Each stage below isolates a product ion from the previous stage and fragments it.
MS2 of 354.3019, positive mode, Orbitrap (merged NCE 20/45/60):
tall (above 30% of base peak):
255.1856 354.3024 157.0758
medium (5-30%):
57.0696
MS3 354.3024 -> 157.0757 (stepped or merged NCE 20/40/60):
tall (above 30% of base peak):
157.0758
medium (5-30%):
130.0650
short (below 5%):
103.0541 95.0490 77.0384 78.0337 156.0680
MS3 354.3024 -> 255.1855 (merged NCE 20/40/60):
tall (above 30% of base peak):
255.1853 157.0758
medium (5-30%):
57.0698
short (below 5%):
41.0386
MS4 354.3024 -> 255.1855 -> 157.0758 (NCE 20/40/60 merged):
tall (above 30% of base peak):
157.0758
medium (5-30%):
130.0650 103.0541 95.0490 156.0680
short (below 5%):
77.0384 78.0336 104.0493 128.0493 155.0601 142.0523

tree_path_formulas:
C24H38N2+ -(C14H29)-> C10H9N2+
C24H38N2+ -(C7H15)-> C17H23N2+ -(C7H14)-> C10H9N2+
Which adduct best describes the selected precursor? [M]+
Formula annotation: C24H38N2+
Canonical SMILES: CCCCCCC[n+]1ccc(-c2cc[n+](CCCCCCC)cc2)cc1
What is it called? 1,1'-diheptyl-4,4'-bipyridinium
